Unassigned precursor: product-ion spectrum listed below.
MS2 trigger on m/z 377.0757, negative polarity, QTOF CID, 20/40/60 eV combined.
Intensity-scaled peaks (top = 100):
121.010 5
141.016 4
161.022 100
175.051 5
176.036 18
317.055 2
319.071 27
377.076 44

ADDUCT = [M-H]-
FORMULA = C18H13F3N2O4
SMILES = CN1C(=O)c2ccc(NC(=O)COc3cccc(C(F)(F)F)c3)cc2C1=O
